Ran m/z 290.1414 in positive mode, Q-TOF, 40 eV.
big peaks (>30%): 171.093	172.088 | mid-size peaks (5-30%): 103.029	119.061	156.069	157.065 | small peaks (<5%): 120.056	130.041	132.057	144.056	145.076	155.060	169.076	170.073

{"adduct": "[M+H]+", "formula": "C17H15N5", "smiles": "N#Cc1ccc(N2CCCC2c2nc3ccccc3[nH]2)nc1"}
